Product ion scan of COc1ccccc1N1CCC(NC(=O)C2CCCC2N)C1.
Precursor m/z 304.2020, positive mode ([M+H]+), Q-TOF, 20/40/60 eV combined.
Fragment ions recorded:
above 30% of base peak at m/z 176.1099, 304.2041 [C17H26N3O2+].
5-30% at m/z 105.0572 [C7H7N+], 108.0812 [C7H10N+], 148.0749 [C9H10NO+], 193.1339 [C11H17N2O+], 219.1106.
Collision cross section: 172.6
